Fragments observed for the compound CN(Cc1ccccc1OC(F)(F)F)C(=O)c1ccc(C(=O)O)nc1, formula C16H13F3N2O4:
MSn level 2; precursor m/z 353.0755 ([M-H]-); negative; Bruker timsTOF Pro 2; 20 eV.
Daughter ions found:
Intense (30-100%): 309.086 [C15H12F3N2O2-], 353.077 [C16H12F3N2O4-] | Moderate (5-30%): 84.991 [CF3O-], 134.049 [C7H6N2O-], 252.064
CCS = 184.7
